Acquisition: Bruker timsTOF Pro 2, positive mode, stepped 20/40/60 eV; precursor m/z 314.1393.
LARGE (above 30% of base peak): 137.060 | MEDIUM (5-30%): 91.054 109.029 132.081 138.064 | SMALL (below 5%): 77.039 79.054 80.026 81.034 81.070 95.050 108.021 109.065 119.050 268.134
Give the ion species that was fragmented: [M+H]+
Identify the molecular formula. C18H19NO4
Output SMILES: CCCc1occc1C(=O)N1CCc2ccccc2C1C(=O)O
